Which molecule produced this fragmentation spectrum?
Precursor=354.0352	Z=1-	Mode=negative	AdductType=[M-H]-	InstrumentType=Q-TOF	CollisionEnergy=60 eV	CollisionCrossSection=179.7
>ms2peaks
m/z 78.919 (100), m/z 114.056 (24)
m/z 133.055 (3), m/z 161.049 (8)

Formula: C15H18BrNO4
Smiles: COc1ccc(CCC(=O)NCC2(C(=O)O)CC2)cc1Br
